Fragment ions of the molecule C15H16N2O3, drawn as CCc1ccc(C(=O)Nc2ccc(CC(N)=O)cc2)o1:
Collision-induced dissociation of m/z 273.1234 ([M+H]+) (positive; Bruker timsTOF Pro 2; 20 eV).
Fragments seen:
[107.0492, 4]; [123.0450, 23]; [228.1025, 100]; [256.0969, 31]; [273.1229, 5]
Collision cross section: 169.4
